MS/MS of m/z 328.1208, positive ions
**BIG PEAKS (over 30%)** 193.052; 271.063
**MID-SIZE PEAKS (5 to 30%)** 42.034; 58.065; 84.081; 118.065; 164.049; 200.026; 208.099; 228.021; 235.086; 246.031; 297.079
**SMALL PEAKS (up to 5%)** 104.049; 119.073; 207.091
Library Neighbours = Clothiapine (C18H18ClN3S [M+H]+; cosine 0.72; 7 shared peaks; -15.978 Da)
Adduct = [M+H]+
Formula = C18H18ClN3O
Fragments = 271.063 C15H12ClN2O+, 228.021 C13H7ClNO+, 193.052 C10H10ClN2+
Class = Organoheterocyclic compounds > Benzoxazepines > Dibenzoxazepines
Smiles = CN1CCN(C2=Nc3ccccc3Oc3ccc(Cl)cc32)CC1
Name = loxapine
Instrument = Orbitrap ID-X
Collision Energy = 60% (normalized)
